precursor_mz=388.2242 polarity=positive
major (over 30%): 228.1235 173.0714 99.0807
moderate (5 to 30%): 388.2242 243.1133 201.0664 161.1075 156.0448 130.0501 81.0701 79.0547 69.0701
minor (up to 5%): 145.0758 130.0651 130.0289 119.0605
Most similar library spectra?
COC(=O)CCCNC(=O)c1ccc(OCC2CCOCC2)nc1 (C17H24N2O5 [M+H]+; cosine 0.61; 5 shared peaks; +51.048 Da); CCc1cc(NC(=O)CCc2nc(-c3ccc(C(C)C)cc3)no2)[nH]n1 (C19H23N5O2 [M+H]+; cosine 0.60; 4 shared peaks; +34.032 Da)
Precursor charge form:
[M+H]+
What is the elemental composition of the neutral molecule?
C21H29N3O4
Single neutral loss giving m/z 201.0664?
C10H21NO2
SMILES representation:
C1COCCC1CN(OC)C(=O)CCc1nc(-c2ccc(C(C)C)cc2)no1
MS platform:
Bruker timsTOF Pro 2
CE:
stepped 20/40/60 eV
CCS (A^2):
202.7
